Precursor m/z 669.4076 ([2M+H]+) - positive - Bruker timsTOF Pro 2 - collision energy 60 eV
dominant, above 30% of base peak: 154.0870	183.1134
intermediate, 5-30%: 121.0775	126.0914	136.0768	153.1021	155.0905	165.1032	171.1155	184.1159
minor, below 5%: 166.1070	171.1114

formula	C17H26N4O3
fragments	183.1134 C9H15N2O2+, 165.1032 C9H13N2O+, 154.0870 C8H12NO2+, 153.1021 C8H13N2O+, 126.0914 C7H12NO+
groups	alcohol; urea; pyrrolidine; pyrazole
smiles	O=C(NCC1CCCOC1c1cn[nH]c1)N1CCC2CCC(O)C21
